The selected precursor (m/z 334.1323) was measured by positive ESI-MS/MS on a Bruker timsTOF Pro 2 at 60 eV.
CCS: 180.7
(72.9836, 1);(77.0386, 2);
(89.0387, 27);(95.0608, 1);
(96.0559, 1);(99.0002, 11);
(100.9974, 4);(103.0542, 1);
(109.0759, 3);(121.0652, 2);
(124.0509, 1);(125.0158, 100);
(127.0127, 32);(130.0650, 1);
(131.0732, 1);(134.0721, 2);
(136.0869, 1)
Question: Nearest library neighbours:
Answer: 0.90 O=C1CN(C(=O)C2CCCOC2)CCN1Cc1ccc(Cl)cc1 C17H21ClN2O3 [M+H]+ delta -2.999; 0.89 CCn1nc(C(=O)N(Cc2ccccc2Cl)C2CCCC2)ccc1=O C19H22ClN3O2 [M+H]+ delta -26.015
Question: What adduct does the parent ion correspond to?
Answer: [M+H]+
Question: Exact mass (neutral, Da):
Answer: 333.1244
Question: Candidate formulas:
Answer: C9H22Cl2FN7O (+1.0 ppm), C14H23NO6S (+1.2 ppm), C17H20ClN3O2 (+1.9 ppm), C13H26Cl2FNO3 (-7.1 ppm), C12H22F3NO4S (+8.6 ppm); 59 CHNOPSFCl formulas within 10 ppm
Question: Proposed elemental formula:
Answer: C17H20ClN3O2
Question: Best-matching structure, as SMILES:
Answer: CN(CC1(CO)CC1)c1cncc(OCc2cccc(Cl)c2)n1
